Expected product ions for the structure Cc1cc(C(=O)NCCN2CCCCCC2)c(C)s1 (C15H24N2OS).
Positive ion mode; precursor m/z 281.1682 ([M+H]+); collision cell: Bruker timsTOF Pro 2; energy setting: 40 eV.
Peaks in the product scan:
# BIG PEAKS
139.022 [C7H7OS+] 182.064 [C9H12NOS+]
# MID-SIZE PEAKS
111.027 [C6H7S+]
# SMALL PEAKS
126.128 [C8H16N+] 141.019 184.061
